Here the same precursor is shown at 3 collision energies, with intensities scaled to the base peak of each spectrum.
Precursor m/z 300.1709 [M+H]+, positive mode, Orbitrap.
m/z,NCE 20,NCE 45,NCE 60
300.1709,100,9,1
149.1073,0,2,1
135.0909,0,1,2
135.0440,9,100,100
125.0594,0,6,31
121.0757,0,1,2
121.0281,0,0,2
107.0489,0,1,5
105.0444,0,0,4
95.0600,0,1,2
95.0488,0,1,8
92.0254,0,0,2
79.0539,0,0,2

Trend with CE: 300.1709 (C17H22N3O2+) dominant early, 135.0440 (C8H7O2+) dominant late.
Question: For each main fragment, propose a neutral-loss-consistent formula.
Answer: 135.0440 C8H7O2+
Question: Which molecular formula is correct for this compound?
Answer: C17H21N3O2
Question: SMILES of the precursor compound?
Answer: COc1cccc(C(=O)N2CCCC(c3cncn3C)C2)c1
